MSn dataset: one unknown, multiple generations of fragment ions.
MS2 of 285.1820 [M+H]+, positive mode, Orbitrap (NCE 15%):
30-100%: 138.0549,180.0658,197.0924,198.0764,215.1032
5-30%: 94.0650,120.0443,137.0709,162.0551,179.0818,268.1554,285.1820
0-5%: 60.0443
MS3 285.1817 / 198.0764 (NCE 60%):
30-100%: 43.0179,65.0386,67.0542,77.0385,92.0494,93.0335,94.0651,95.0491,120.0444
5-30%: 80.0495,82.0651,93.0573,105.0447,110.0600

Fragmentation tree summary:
C14H25N2O4+, minus C5H13N gives C9H12NO4+
FORMULA	C14H24N2O4
CLASS	Carboxylic acids and derivatives / Amino acids, peptides, and analogues
NAME	Oseltamivir acid
SMILES	CCC(CC)OC1C=C(C(=O)O)CC(N)C1NC(C)=O
